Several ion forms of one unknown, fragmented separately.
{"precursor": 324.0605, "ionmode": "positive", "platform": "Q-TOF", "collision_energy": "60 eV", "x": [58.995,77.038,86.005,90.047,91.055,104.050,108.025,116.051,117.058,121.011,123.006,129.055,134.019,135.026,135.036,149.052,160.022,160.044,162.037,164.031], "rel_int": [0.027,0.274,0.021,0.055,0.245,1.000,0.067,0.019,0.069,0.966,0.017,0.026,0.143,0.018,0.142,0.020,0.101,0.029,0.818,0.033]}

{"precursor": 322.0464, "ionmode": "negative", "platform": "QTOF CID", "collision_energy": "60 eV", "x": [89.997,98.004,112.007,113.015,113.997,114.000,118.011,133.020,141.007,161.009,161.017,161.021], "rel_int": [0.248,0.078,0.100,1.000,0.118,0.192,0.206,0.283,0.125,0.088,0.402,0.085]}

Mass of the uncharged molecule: 323.0532 from 324.0605 as [M+H]+, 323.0537 from 322.0464 as [M-H]-.
Suggest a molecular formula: C17H10FN3OS. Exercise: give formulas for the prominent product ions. from the [M-H]- precursor, 161.017 C8H2FN2O-, 133.020 C7H2FN2-, 118.011 C7HFN-, 114.000 C4H4NOS-, 113.015 C7HN2-. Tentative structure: N#Cc1cc(F)ccc1NC(=O)c1cnc(-c2ccccc2)s1.
